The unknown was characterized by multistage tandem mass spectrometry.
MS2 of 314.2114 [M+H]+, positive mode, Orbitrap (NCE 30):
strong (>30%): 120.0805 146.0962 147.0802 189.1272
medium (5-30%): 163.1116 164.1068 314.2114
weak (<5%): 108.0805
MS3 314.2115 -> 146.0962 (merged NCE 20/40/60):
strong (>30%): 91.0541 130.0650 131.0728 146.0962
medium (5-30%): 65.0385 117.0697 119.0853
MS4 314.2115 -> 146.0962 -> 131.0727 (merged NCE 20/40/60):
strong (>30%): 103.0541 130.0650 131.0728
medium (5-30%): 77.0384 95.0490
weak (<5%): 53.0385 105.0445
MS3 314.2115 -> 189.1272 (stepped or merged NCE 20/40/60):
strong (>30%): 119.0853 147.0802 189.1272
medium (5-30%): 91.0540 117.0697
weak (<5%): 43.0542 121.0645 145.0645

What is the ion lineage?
C20H28NO2+ -(C10H16O2)-> C10H12N+ -(CH3)-> C9H9N+
C20H28NO2+ -(C7H11NO)-> C13H17O+
Question: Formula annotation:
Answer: C20H27NO2
Question: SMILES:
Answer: c1cc(C)ccc1NCC(O)COc1cc(C)ccc1C(C)C
